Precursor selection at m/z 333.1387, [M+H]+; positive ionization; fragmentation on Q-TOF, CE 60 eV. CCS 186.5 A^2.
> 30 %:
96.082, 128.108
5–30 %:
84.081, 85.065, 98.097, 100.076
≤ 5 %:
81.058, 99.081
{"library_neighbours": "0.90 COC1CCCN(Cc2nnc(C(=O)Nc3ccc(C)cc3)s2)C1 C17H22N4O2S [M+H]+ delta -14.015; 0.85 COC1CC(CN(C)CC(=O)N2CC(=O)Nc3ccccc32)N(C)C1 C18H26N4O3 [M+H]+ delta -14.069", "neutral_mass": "332.1307", "formula": "C16H20N4O2S", "precursor_ion": "C16H21N4O2S+", "rdbe": "9", "smiles": "COC1CCCN(Cc2nnc(C(=O)Nc3ccccc3)s2)C1"}
